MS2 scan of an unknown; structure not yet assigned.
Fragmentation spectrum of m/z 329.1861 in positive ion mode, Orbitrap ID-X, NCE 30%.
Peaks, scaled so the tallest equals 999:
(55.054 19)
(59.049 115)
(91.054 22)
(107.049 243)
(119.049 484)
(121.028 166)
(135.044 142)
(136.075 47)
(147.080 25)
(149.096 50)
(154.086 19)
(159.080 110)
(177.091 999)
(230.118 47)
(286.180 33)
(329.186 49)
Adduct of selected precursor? [M+H]+. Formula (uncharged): C19H24N2O3. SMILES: CCCCOc1ccccc1C(=O)Nc1onc2c1CC(C)CC2.
